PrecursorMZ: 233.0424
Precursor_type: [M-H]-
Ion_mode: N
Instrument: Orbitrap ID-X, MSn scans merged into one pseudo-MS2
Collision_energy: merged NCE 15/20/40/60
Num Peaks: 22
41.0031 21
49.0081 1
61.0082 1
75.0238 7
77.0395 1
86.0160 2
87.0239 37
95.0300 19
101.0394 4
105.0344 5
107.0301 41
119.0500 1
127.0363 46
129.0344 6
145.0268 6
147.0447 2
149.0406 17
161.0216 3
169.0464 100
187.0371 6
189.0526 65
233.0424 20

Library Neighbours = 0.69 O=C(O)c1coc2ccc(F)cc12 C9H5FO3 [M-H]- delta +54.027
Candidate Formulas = C5H10ClF3N4O (+0.7 ppm), C6H8F2N6S (-1.0 ppm), C13H8F2O2 (+1.9 ppm), C10H9F3O3 (-3.0 ppm); 11 CHNOPSFCl formulas within 5 ppm
Formula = C10H9F3O3
Fragments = 189.0526 C9H8F3O-, 169.0464 C9H7F2O-, 127.0363 C7H5F2-, 107.0301 C7H4F-, 41.0031 C2HO-
Neutral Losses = CO2 (carbon dioxide) to 189.0526
Smiles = OC(=O)C(C)(O)c1cccc(C(F)(F)F)c1
